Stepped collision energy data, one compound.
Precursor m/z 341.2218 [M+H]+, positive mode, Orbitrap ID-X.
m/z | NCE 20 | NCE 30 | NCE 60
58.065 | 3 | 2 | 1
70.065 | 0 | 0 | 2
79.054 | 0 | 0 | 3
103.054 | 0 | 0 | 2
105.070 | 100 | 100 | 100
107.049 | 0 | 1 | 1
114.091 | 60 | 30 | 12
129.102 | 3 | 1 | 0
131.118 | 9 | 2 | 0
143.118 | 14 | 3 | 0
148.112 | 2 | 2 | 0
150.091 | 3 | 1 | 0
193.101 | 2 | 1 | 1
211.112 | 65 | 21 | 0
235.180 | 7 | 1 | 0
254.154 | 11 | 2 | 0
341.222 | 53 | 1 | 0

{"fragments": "254.154 C17H20NO+, 211.112 C15H15O+, 143.118 C7H15N2O+, 114.091 C6H12NO+, 105.070 C8H9+", "formula": "C21H28N2O2", "smiles": "c1cc(COc2ccccc2CNCCN2CCOCC2)ccc1C", "name": "N-{2-[(4-methylbenzyl)oxy]benzyl}-2-(morpholin-4-yl)ethanamine"}
